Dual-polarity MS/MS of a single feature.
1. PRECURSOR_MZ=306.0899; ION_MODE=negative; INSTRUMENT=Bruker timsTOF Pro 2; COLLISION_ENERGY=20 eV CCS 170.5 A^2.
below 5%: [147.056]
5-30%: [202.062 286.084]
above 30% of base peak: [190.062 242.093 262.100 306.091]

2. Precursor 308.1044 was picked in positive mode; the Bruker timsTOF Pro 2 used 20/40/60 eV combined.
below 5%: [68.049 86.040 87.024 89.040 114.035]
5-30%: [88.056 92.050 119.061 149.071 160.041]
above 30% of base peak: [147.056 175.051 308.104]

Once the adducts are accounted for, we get 307.0972 from 306.0899 as [M-H]-, 307.0971 from 308.1044 as [M+H]+.
Q: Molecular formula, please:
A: C14H14FN3O4
Q: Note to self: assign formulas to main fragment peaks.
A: from the [M-H]- precursor, 286.084 C14H12N3O4-; 262.100 C13H13FN3O2-; 242.093 C13H12N3O2-; 202.062 C10H8N3O2-; 190.062 C9H8N3O2-
Q: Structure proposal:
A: Cn1c(=O)[nH]c2ccc(C(=O)N3CCC(F)(C(=O)O)C3)cc21
